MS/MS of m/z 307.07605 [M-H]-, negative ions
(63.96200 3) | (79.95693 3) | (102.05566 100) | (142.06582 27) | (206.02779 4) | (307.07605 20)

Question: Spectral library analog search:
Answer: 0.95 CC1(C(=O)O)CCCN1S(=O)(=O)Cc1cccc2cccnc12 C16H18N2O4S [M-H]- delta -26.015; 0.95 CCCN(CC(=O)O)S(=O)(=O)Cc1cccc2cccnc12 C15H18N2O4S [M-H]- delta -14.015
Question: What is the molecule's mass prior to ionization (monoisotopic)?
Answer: 308.0831
Question: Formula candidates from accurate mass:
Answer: C14H16N2O4S (+0.8 ppm), C9H14ClF5N4 (+2.0 ppm), C11H14F6O3 (-4.5 ppm); 34 CHNOPSFCl formulas within 5 ppm
Question: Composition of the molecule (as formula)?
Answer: C14H16N2O4S
Question: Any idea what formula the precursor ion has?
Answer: C14H15N2O4S-
Question: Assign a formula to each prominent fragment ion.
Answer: 206.02779 C10H8NO2S-, 142.06582 C10H8N-, 102.05566 C4H8NO2-, 79.95693 O3S-, 63.96200 O2S-
Question: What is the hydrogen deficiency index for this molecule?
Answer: 8
Question: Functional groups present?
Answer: carboxylic acid; sulfonamide; benzene ring; pyridine
Question: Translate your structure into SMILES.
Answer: CC(C(=O)O)N(C)S(=O)(=O)Cc1cccc2cccnc12
Question: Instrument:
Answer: Orbitrap ID-X
Question: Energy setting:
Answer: stepped or merged NCE 20/30/60
